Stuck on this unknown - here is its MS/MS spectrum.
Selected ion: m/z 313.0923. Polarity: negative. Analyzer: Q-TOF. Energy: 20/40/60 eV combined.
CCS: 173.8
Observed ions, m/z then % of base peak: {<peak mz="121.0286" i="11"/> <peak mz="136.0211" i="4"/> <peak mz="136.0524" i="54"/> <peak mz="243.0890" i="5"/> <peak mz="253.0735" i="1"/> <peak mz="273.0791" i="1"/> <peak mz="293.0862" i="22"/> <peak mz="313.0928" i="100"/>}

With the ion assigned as [M-H]-, the free molecule has mass 313.0923 + 1.0073 = 314.0996.
Of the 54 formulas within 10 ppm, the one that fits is C13H13F3N4O2 (+1.6 ppm, RDBE 8).
Can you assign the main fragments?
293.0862 C13H11F2N4O2-, loss of hydrogen fluoride (FH)
243.0890 C12H11N4O2-, loss of CHF3
121.0286 C7H5O2-, loss of C6H7F3N4
Cleavage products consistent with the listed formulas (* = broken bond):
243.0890 *COc1cccc(C(=O)Nc2cc(CC)n[nH]2)n1
Structure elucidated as CCc1cc(NC(=O)c2cccc(OCC(F)(F)F)n2)[nH]n1; its formula is C13H13F3N4O2.
